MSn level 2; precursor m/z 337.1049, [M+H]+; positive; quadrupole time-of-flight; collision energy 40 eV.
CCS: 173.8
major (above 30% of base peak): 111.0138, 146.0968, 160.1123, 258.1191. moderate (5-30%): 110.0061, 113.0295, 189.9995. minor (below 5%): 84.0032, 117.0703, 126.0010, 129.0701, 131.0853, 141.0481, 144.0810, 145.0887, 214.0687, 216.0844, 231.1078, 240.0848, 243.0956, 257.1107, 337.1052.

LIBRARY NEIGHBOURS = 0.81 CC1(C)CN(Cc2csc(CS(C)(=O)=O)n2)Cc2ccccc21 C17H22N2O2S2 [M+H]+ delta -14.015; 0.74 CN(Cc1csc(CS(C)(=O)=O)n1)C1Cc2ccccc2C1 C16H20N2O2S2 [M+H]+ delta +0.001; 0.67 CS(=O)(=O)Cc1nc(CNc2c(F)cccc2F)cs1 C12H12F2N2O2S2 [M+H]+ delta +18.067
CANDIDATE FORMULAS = C16H12N6O3 (+1.6 ppm), C16H20N2O2S2 (+3.0 ppm), C11H21ClN6S2 (+5.5 ppm), C11H20F4N2OS2 (+6.9 ppm), C24H13FO (+7.7 ppm); 92 CHNOPSFCl formulas within 10 ppm
FORMULA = C16H20N2O2S2
GROUPS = sulfone, tertiary amine, benzene ring, thiazole
SMILES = CS(=O)(=O)Cc1nc(CN2CCc3ccccc3CC2)cs1
